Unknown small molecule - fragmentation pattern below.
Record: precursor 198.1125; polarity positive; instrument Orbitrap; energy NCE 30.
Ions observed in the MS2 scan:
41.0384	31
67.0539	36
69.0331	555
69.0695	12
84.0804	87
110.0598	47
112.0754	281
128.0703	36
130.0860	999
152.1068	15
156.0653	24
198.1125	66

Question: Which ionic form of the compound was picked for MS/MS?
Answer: [M+H]+
Question: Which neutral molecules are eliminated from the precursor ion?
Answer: C4H8O2 (C4H8O2) to 110.0598
Question: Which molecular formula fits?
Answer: C10H15NO3
Question: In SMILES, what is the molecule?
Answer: O=C(O)C1CCN(C(=O)C2CC2)CC1
